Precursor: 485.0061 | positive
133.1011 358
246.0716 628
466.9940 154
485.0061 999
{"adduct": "[M+H]+", "candidate_formulas": "C14H15Cl2F5N4OS2 (+0.8 ppm), C19H6ClF5N4O4 (-2.0 ppm), C10H17Cl2F2N8O2PS2 (-2.1 ppm), C19H12Cl2F2N4O3S (+2.7 ppm), C25H4ClF3N4O2 (+2.8 ppm); 262 CHNOPSFCl formulas within 5 ppm", "formula": "C19H12Cl2F2N4O3S", "precursor_ion": "C19H13Cl2F2N4O3S+", "smiles": "Nc1ncc(C#Cc2c(F)ccc(NS(=O)(=O)c3cc(Cl)cc(CO)c3Cl)c2F)cn1", "name": "GCN2-IN-6", "instrument": "Orbitrap ID-X", "collision_energy": "20% (normalized)"}
